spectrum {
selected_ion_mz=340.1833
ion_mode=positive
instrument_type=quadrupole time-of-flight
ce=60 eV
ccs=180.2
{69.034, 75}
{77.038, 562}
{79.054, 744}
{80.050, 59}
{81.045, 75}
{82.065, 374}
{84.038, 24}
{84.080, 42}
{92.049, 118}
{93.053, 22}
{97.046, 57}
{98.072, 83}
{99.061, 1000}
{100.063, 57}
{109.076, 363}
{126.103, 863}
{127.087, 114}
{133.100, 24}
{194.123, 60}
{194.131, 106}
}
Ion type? [M+H]+. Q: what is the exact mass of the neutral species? 339.1758. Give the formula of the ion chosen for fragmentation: C17H24F2N3O2+. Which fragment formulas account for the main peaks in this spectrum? 126.103 C6H12N3+, 99.061 C6H8F+, 82.065 C5H8N+, 79.054 C6H7+, 77.038 C6H5+. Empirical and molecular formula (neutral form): C17H23F2N3O2. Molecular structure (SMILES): C1CC1c1nc(C2CCN(C(=O)C3CCCC(F)(F)C3)CC2)no1.
